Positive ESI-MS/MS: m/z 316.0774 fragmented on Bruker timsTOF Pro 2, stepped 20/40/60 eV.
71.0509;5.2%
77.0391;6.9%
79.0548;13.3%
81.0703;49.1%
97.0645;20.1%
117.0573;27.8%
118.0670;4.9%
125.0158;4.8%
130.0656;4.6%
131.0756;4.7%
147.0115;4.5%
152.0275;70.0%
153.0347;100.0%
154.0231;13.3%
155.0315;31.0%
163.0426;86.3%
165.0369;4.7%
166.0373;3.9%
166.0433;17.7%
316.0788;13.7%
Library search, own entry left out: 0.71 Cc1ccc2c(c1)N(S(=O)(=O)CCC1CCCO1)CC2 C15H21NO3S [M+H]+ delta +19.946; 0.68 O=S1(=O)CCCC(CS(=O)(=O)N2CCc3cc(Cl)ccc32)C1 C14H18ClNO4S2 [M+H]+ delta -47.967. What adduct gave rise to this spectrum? [M+H]+. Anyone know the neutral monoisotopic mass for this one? 315.0696. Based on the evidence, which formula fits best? C14H18ClNO3S. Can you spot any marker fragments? 125.0158 = chlorobenzyl; 77.0391 = phenyl. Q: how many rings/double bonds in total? 6. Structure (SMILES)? O=S(=O)(CCC1CCCO1)N1CCc2c(Cl)cccc21.
